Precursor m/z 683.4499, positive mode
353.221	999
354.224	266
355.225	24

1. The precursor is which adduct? [2M+Na]+
2. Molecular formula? C20H30N2O2
3. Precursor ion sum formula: C40H60N4NaO4+
4. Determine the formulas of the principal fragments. 353.221 C20H30N2NaO2+
5. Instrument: Bruker timsTOF Pro 2
6. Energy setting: 40 eV
7. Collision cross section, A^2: 276.4
